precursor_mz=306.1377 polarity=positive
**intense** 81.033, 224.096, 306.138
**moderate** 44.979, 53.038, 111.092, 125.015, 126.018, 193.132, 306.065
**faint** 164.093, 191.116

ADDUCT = [M+H]+
NEUTRAL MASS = 305.1310
FORMULA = C14H19N5OS
CLASS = Triazines / Aminotriazines
SMILES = Nc1nc(CSCc2ccco2)nc(N2CCCCC2)n1
NAME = [1,3,5]Triazine, 2-amino-4-(furan-2-ylmethylsulfanylmethyl)-6-(piperidin-1-yl)-
INSTRUMENT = Orbitrap ID-X, MSn scans merged into one pseudo-MS2
COLLISION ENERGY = merged NCE 20/30/40/60
